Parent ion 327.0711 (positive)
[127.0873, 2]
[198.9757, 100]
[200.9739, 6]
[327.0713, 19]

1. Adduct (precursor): [M+H]+
2. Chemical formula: C14H19BrN2O2
3. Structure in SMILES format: COc1ccc(CN2CC(C)C(C(N)=O)C2)cc1Br
4. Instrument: Bruker timsTOF Pro 2
5. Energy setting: 20 eV
6. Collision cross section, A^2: 171.2
